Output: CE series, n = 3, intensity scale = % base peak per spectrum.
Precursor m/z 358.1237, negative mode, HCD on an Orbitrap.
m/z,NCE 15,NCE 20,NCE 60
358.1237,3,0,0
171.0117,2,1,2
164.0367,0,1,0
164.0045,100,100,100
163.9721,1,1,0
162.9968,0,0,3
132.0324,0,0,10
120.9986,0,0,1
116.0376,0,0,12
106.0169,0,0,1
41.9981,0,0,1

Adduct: [M-H]-
Fragments: 164.0045 C7H4N2OS-; 116.0376 C7H4N2-
Formula: C18H21N3O3S
Name: Rabeprazole
Smiles: COCCCOc1ccnc(C[S+]([O-])c2nc3ccccc3[nH]2)c1C
